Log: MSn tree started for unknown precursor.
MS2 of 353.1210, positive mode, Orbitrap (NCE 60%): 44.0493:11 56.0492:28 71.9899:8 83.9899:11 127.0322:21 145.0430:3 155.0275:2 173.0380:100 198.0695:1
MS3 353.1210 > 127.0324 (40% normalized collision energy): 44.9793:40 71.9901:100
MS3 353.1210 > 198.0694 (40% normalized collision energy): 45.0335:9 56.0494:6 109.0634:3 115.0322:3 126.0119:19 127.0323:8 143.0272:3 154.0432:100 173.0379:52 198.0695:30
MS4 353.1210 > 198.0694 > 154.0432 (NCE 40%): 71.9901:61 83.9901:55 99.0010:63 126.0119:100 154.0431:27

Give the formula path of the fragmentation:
C14H21N6OS2+ -(C9H14N4OS)-> C5H7N2S+
C14H21N6OS2+ -(C6H9N3S)-> C8H12N3OS+ -(C2H4O)-> C6H8N3S+
How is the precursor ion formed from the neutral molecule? [M+H]+. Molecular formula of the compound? C14H20N6OS2. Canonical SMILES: CCNc1nc(C(=O)N2CCN(c3nc(CC)ns3)CC2)cs1.
